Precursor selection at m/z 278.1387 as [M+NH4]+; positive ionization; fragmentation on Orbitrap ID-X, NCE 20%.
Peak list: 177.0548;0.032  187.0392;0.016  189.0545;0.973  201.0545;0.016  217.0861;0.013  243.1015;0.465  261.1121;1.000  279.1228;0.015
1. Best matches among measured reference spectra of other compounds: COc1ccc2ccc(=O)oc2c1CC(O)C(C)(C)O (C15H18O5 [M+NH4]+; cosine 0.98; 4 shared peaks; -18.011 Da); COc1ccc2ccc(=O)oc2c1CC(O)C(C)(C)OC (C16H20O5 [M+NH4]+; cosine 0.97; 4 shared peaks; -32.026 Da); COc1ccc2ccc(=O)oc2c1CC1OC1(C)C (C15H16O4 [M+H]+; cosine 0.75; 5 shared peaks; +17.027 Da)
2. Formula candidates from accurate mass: C15H16O4 (+0.1 ppm), C6H18FN4O4P (-0.4 ppm), C8H16N6O2S (-2.6 ppm), C9H17N4O3P (+4.0 ppm), C8H13F5N4 (-4.5 ppm); 10 CHNOPSFCl formulas within 5 ppm
3. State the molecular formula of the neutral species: C15H16O4
4. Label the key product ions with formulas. 261.1121 C15H17O4+; 243.1015 C15H15O3+; 189.0545 C11H9O3+
5. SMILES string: COc1ccc2ccc(=O)oc2c1CC(=O)C(C)C
6. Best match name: Isomeranzin
7. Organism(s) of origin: Murraya paniculata, Triphasia trifolia and 3 more
